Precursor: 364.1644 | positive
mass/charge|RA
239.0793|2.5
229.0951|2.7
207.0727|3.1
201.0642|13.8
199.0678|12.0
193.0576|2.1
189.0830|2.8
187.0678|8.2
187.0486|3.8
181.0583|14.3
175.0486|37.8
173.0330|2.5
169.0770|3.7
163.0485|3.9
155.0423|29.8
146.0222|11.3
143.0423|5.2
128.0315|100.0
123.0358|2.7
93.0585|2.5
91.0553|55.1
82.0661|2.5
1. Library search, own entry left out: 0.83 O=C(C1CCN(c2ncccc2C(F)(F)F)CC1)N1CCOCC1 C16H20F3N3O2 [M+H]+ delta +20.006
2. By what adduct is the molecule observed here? [M+H]+
3. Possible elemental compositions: C11H27F2N5O2S2 (-0.8 ppm), C9H21F4N9S (-1.5 ppm), C14H26FN5OS2 (+2.3 ppm), C19H20F3N3O (+3.5 ppm), C12H26N7O2PS (-9.7 ppm); 67 CHNOPSFCl formulas within 10 ppm
4. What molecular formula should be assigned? C19H20F3N3O
5. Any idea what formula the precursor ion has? C19H21F3N3O+
6. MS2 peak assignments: 207.0727 C11H9F2N2+; 201.0642 C9H8F3N2+; 187.0486 C8H6F3N2+; 175.0486 C7H6F3N2+; 163.0485 C6H6F3N2+; 146.0222 C6H3F3N+
7. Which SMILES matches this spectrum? O=C(NCc1ccccc1)C1CCN(c2ncccc2C(F)(F)F)CC1
8. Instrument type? Bruker timsTOF Pro 2
9. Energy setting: 60 eV
10. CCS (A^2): 180.1
